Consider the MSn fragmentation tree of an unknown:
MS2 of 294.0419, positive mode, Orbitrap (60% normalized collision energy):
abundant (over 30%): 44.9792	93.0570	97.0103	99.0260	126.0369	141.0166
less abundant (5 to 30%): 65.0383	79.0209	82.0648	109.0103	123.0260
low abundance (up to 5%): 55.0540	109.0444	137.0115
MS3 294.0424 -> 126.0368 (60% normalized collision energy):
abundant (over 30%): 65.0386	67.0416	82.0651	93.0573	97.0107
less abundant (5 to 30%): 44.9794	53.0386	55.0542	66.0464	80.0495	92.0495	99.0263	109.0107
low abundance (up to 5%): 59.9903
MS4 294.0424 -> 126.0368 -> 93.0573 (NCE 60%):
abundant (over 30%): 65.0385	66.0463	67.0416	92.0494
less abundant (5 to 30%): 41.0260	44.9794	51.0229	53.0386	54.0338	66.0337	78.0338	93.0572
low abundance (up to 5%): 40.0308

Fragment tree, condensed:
C14H13FNOS2+ -(C8H5FOS)-> C6H8NS+ -(HS)-> C6H7N+
1. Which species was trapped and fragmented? [M+H-H2O]+
2. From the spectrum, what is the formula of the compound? C14H14FNO2S2
3. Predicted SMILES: O=C(CSc1ccc(F)cc1)NCC(O)c1ccsc1
